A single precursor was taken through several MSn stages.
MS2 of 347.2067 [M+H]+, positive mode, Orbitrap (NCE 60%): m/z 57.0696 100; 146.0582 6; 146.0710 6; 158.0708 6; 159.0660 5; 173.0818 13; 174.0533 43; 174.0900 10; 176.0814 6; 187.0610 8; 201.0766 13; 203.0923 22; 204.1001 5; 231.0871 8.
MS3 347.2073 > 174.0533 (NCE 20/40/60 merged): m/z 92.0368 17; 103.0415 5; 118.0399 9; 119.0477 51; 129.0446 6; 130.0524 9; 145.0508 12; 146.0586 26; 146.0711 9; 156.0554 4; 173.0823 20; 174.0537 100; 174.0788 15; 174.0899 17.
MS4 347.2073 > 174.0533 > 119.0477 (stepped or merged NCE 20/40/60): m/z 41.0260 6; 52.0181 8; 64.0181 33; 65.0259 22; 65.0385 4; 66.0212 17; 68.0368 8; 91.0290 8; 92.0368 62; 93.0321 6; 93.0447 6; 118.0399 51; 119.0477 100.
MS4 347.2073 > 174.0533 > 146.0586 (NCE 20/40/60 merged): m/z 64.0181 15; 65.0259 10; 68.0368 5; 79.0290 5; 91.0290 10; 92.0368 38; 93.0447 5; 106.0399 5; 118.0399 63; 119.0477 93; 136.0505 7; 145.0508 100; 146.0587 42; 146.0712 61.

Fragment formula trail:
C18H27N4O3+ -(C10H21O2)-> C8H6N4O+ -(C2HNO)-> C6H5N3+
C18H27N4O3+ -(C10H21O2)-> C8H6N4O+ -(CO)-> C7H6N4+
{"formula": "C18H26N4O3", "smiles": "CCCCC(CC)C(=O)Nc1ccc(N2CCOCC2)c2nonc12"}
